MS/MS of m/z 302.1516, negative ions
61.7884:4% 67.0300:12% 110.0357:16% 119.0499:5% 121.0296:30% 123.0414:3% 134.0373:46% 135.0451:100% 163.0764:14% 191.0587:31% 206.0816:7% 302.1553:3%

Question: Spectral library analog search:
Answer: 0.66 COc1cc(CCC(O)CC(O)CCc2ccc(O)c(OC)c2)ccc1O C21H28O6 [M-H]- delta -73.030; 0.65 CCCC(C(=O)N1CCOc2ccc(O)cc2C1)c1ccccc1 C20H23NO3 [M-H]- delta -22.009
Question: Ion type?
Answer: [M-H]-
Question: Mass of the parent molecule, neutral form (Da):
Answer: 303.1583
Question: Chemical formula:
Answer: C16H21N3O3
Question: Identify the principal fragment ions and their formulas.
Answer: 163.0764 C10H11O2-; 135.0451 C8H7O2-; 121.0296 C7H5O2-; 110.0357 C4H4N3O-; 67.0300 C3H3N2-
Question: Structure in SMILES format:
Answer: C(=O)(NCCCc1ccc(OC)c(OCC)c1)c1cc[nH]n1
Question: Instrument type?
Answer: Bruker timsTOF Pro 2
Question: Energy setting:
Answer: 40 eV
Question: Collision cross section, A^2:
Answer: 172.1
